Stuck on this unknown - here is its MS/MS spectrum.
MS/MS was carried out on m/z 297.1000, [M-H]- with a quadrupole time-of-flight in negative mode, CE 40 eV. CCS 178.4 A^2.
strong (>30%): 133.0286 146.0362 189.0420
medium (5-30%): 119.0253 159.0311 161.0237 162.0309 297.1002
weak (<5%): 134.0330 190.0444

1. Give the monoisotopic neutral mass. 298.1066
2. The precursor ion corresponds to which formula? C15H13N4O3-
3. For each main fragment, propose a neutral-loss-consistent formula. 189.0420 C8H5N4O2-; 162.0309 C7H4N3O2-; 159.0311 C7H3N4O-; 146.0362 C7H4N3O-; 133.0286 C8H5O2-
4. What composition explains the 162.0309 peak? C7H4N3O2-
5. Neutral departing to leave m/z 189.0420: C7H8O
6. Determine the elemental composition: C15H14N4O3
7. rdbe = 11
8. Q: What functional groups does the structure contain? amide; pyridine; furan; imidazole
9. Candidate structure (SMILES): O=C(c1cnc2[nH]c(=O)[nH]c2c1)N1CC(Cc2ccoc2)C1
